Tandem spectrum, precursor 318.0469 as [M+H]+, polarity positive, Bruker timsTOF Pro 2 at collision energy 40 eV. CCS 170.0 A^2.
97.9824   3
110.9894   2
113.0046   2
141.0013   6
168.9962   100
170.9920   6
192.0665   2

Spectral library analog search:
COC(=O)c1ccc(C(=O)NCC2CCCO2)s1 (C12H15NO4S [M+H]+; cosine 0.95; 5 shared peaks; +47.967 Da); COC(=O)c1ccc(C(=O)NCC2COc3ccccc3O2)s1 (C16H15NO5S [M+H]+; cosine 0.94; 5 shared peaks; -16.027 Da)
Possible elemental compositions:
C12H15NO5S2 (+1.4 ppm), C10H7ClF3N7 (-2.3 ppm), C11H2F3N9 (+3.5 ppm), C9H8FN5O7 (-3.6 ppm), C10H12FN5O2S2 (-6.4 ppm); 71 CHNOPSFCl formulas within 10 ppm
What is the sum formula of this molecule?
C12H15NO5S2
Key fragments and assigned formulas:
168.9962 C7H5O3S+, 141.0013 C6H5O2S+, 97.9824 C4H2OS+
Compound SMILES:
COC(=O)c1ccc(C(=O)N(C)C2CCS(=O)(=O)C2)s1
Library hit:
methyl 5-[(1,1-dioxo-1lambda6-thiolan-3-yl)(methyl)carbamoyl]thiophene-2-carboxylate
